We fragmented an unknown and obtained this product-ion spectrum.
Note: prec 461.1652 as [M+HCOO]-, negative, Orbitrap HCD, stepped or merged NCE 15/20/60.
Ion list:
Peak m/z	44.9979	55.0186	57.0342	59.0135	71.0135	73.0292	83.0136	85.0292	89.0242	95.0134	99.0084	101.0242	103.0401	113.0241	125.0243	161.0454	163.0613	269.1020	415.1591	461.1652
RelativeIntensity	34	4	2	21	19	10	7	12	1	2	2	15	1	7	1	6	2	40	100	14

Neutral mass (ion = [M+HCOO]-): 461.1652 - 44.9982 = 416.1670 Da.
76 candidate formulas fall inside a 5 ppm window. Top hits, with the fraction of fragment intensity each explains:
C16H20N10O4 +0.2 ppm, 100%
C20H29FO6S +0.3 ppm, 100%
C18H23F3N4O4 -0.3 ppm, 100%
C19H28O10 -3.0 ppm, 100%
Fragment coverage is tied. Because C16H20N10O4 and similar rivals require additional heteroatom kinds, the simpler C19H28O10 is chosen (-3.0 ppm; RDBE 6).
Candidate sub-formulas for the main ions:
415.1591 C19H27O10-, loss of formic acid from the adduct (CH2O2)
269.1020 C13H17O6-, loss of C7H12O6
71.0135 C3H3O2-, loss of C17H26O10
59.0135 C2H3O2-, loss of C18H26O10; acetate or sugar cross-ring ion
44.9979 CHO2-, loss of C19H28O10
Thus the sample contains hydrangeifolin I (C19H28O10), drawn as CC1OC(OCC2OC(OCc3ccccc3)C(O)C(O)C2O)C(O)C(O)C1O.
Assigned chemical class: Carbohydrates and carbohydrate conjugates
